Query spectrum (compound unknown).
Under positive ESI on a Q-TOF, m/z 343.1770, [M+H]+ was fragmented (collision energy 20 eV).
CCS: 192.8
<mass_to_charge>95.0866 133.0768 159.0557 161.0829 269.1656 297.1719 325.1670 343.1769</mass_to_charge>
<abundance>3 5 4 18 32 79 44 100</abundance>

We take [M+H]+, so the intact neutral weighs 343.1770 - 1.0073 = 342.1697 Da.
Mass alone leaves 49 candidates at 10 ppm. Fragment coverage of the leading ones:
C9H24FN8O3P +1.2 ppm, 87%
C18H22N4O3 +1.6 ppm, 98%
C10H26N6O5S +3.5 ppm, 84%
On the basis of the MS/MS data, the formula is C18H22N4O3 (+1.6 ppm; 10 rings and double bonds).
Peak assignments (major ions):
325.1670 C18H21N4O2+, loss of water (H2O)
297.1719 C17H21N4O+, loss of formic acid (or H2O + CO) (CH2O2)
161.0829 C8H9N4+, loss of C10H14O3
95.0866 C7H11+, loss of C11H12N4O3
Likely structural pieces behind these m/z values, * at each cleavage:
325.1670 *C(=O)C1(CC(=O)Nc2cccc(-n3ccnn3)c2)CCCCCC1
297.1719 *C1(CC(=O)Nc2cccc(-n3ccnn3)c2)CCCCCC1
161.0829 *Nc1cccc(-n2ccnn2)c1
95.0866 *C1(*)CCCCCC1
Identity: 1-({[3-(1H-1,2,3-triazol-1-yl)phenyl]carbamoyl}methyl)cycloheptane-1-carboxylic acid, C18H22N4O3, structure O=C(CC1(C(=O)O)CCCCCC1)Nc1cccc(-n2ccnn2)c1.
